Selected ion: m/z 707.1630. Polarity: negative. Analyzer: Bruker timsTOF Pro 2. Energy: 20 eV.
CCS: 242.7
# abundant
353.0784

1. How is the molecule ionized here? [2M-H]-
2. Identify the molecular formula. C16H16F2N2O3S
